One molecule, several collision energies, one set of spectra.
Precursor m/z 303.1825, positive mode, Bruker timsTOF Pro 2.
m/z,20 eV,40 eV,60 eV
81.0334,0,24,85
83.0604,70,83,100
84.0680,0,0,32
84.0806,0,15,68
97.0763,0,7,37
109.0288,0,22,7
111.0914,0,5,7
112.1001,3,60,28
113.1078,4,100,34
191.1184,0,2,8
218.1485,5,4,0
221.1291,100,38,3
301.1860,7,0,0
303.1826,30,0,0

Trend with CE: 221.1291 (C12H17N2O2+) dominant early, 83.0604 (C4H7N2+) dominant late.
What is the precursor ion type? [M+H]+. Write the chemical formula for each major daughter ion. 221.1291 C12H17N2O2+; 113.1078 C6H13N2+; 112.1001 C6H12N2+; 109.0288 C6H5O2+; 97.0763 C5H9N2+; 84.0806 C5H10N+; 84.0680 C4H8N2+; 83.0604 C4H7N2+. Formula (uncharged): C16H22N4O2. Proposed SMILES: C1CN(CC)C(c2nccn2C)CN1C(=O)Cc1ccoc1.
